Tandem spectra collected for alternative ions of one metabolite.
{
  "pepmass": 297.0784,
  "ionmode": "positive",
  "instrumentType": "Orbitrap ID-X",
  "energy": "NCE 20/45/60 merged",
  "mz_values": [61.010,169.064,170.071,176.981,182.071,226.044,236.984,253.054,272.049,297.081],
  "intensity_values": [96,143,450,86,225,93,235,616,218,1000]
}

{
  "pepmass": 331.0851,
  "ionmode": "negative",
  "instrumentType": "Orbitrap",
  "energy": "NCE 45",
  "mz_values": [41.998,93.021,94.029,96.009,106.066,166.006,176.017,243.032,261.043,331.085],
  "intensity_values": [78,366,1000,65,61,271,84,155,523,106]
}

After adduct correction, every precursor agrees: 332.0923 from 297.0784 as [M+H-2H2O]+, 332.0924 from 331.0851 as [M-H]-.
1. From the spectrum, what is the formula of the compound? C17H17ClN2O3
2. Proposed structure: Cc1ccc(Cl)cc1NC(=O)c1ccnc(OC2CCOC2)c1
